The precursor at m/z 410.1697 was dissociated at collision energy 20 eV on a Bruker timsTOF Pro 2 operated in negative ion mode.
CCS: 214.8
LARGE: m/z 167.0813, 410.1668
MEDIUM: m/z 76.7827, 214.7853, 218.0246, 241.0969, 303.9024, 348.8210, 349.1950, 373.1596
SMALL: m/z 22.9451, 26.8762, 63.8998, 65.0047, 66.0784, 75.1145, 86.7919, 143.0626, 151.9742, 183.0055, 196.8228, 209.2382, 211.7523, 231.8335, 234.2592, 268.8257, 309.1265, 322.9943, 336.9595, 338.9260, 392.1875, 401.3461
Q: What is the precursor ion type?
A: [M-H]-
Q: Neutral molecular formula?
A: C20H24F3N3O3
Q: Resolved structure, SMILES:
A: CC(C)(CNC(=O)Nc1cc(C2CCOCC2)on1)c1cccc(C(F)(F)F)c1
